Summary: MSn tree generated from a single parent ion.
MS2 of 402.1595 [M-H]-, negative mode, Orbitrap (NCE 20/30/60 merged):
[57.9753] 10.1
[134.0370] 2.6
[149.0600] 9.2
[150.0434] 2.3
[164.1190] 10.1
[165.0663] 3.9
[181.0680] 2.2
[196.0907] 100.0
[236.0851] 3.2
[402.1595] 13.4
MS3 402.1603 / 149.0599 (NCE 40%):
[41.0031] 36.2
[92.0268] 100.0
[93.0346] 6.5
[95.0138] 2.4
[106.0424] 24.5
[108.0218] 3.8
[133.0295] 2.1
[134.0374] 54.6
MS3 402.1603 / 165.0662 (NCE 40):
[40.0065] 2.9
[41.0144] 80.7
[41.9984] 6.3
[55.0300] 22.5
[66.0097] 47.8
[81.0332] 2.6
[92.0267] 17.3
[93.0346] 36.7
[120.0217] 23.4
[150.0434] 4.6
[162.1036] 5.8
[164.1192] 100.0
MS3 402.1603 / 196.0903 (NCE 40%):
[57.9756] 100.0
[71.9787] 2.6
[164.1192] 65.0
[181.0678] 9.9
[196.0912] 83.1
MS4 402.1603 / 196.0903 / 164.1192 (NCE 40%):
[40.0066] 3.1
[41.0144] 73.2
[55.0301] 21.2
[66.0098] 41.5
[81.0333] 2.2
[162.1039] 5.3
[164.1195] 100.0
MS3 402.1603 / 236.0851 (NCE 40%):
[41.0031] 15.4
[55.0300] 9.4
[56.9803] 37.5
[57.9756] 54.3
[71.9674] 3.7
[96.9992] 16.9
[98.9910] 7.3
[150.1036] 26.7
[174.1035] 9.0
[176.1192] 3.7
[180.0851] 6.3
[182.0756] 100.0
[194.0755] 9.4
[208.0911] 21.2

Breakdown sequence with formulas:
C19H24N5O3S-, minus C11H15N3OS gives C8H9N2O2-
C19H24N5O3S-, minus C10H10N2O3 gives C9H14N3S-, minus S gives C9H14N3-
C19H24N5O3S-, minus C8H10N2O2 gives C11H14N3OS-
{"formula": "C19H25N5O3S", "smiles": "c1(C2CCCCC2)nnc(SCC(=O)NNC(=O)c2ccc(OC)cc2)n1C"}
